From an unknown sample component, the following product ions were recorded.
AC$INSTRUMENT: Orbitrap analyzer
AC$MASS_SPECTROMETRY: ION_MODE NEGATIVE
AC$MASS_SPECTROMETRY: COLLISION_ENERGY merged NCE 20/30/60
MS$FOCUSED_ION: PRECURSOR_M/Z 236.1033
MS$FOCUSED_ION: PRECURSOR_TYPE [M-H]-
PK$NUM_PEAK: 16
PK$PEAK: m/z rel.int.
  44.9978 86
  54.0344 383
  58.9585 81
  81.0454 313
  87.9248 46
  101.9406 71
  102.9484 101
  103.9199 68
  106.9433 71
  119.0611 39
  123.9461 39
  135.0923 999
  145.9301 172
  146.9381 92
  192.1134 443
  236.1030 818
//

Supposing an [M-H]- ion, M works out to 236.1033 + 1.0073 = 237.1106 Da.
Of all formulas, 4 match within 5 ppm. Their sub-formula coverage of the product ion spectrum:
C6H16ClN7O +0.4 ppm, 23%
C9H17F2N3S -2.3 ppm, 56%
C11H15N3O3 -3.2 ppm, 75%
C11H18ClF2N +4.2 ppm, 13%
A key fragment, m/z 192.1134, matches C10H14N3O- derived from C11H15N3O3 and has no counterpart in C9H17F2N3S.
The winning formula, C11H15N3O3, shows a -3.2 ppm deviation and RDBE 6.
Assigned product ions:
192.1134 C10H14N3O-, loss of carbon dioxide (CO2)
135.0923 C8H11N2-, loss of C3H3NO3
81.0454 C4H5N2-, loss of C7H9NO3
54.0344 C3H4N-, loss of C8H10N2O3
44.9978 CHO2-, loss of C10H13N3O
Conclusion: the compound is c1cnn(C)c1C1C(C(=O)O)CCC(=O)N1C, formula C11H15N3O3.
Note: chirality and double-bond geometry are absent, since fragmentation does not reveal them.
